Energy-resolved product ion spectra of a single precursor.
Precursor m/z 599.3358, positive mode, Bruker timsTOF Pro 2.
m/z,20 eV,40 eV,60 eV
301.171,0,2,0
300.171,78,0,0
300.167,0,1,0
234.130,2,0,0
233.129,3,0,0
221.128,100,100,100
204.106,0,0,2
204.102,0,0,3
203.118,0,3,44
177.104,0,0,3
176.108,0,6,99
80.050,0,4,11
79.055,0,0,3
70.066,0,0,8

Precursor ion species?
[2M+H]+
Q: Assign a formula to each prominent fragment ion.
300.171 C17H22N3O2+, 221.128 C12H17N2O2+, 203.118 C12H15N2O+, 176.108 C11H14NO+, 80.050 C5H6N+
From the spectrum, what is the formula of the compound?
C17H21N3O2
What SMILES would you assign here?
COc1ccccc1N1CCCC(NCc2cc[nH]c2)C1=O
